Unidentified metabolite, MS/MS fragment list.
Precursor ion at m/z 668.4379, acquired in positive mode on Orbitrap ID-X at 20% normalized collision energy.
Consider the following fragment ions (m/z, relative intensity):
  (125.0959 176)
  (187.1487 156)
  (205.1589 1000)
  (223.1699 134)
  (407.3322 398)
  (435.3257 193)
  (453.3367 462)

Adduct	[M+NH4]+
Formula	C36H58O10
Smiles	OC1C(OC(=O)C23CCC(C)(C)CC2C2=CCC4C5(C)CC(O)C(O)C(C)(CO)C5CCC4(C)C2(C)CC3)OC(CO)C(O)C1O
Name	Arjunglucoside II
Reported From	Combretum quadrangulare, Terminalia engleri, Terminalia chebula, Quercus serrata, among others
